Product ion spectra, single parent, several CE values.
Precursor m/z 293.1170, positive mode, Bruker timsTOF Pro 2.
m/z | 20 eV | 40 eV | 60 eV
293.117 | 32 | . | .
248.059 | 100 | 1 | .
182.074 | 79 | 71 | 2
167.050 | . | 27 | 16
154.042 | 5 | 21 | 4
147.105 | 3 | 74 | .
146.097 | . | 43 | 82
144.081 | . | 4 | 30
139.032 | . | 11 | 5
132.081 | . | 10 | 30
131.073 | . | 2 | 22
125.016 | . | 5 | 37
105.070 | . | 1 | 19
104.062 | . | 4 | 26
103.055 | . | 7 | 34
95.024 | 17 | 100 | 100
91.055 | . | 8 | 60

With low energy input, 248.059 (C12H11ClN3O+) is the prominent product ion; with high energy input, 95.024 (C4H3N2O+) is.
Which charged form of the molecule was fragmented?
[M+H]+
Q: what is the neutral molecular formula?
C14H17ClN4O
Translate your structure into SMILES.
CN(C)CC(NC(=O)c1cc[nH]n1)c1ccc(Cl)cc1
